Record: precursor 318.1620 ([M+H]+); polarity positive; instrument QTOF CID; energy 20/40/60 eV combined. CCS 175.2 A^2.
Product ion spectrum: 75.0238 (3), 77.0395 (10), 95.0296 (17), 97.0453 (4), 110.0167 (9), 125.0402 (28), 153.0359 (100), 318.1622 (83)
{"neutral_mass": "317.1540", "precursor_ion": "C17H21FN3O2+", "formula": "C17H20FN3O2", "rdbe": "9", "smiles": "COc1cc(C(=O)N2CCC(Cc3ncc[nH]3)CC2)ccc1F", "name": "1-(4-fluoro-3-methoxybenzoyl)-4-[(1H-imidazol-2-yl)methyl]piperidine"}
